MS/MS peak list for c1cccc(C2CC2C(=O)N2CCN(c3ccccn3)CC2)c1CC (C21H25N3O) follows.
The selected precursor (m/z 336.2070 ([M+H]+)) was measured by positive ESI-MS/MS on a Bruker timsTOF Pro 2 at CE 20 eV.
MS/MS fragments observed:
strong (>30%): 164.1190 336.2075
medium (5-30%): 145.0656 145.1020 173.0970
weak (<5%): 121.0767 162.1025
Ion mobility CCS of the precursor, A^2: 180.6
